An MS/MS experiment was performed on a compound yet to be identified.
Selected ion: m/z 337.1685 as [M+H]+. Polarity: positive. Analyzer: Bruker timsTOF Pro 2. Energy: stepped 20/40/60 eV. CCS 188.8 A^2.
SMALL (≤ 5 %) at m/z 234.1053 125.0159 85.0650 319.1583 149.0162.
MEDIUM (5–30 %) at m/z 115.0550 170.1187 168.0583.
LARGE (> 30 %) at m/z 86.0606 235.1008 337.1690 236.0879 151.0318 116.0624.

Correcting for [M+H]+, the parent compound comes out at 337.1685 - 1.0073 = 336.1612 Da.
45 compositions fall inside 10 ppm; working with C18H25ClN2O2 (+2.3 ppm; RDBE 7).
Fragment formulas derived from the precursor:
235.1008 C13H16ClN2+, loss of C5H10O2
170.1187 C9H16NO2+, loss of C9H10ClN
168.0583 C9H11ClN+, loss of C9H15NO2
151.0318 C9H8Cl+, loss of C9H18N2O2
116.0624 C9H8+, loss of C9H18ClN2O2
115.0550 C9H7+, loss of C9H19ClN2O2
86.0606 C4H8NO+, loss of C14H18ClNO
Structure: CC(C)(C)C(=O)NCCCC(=O)NC1CC1c1ccccc1Cl (C18H25ClN2O2).
